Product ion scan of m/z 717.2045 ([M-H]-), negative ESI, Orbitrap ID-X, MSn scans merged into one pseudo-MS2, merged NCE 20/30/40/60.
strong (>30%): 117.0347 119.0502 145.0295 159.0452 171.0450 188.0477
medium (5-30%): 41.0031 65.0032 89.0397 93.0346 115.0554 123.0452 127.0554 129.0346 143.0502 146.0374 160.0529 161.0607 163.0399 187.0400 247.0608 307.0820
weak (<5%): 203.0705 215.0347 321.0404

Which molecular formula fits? C34H38O17. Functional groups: ester; phenol; alcohol; methoxy; glycoside; benzene ring. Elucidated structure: c1(-c2c(C)cc(OC3OC(CO)C(O)C(O)C3O)cc2OC2OC(CO)C(O)C(O)C2OC(=O)C=Cc2ccc(O)cc2)cc(OC)cc(=O)o1. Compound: Aloenin B.
